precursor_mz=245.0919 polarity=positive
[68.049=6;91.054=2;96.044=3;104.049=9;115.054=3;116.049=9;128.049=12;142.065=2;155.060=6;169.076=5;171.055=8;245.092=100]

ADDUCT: [M+H]+
FORMULA: C13H12N2O3
GROUPS: carboxylic acid, benzene ring, imidazole
SMILES: n12c(-c3ccccc3)nc(C(=O)O)c1COCC2
INSTRUMENT: Orbitrap ID-X
COLLISION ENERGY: NCE 20/60 merged
